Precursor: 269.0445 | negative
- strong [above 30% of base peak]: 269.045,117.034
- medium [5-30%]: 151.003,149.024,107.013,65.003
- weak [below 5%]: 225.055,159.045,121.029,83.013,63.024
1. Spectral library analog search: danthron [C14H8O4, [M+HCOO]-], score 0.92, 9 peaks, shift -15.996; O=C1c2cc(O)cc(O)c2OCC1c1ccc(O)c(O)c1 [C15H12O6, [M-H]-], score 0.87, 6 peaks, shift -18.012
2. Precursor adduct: [M-H]-
3. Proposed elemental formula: C15H10O5
4. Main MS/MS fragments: 151.003 C7H3O4-, 149.024 C8H5O3-, 117.034 C8H5O-
5. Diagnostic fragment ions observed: 151.003 = flavonoid A-ring RDA ion (1,3A-)
6. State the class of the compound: Phenylpropanoids and polyketides > Flavonoids > Flavones
7. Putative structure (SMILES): O=c1cc(-c2ccc(O)cc2)oc2cc(O)cc(O)c12
8. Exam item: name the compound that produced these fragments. apigenin
9. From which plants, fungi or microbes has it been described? Matricaria chamomilla, Olea europaea, Brassica oleracea, Vitis vinifera and 563 more
10. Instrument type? Orbitrap ID-X
11. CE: stepped or merged NCE 20/45/60
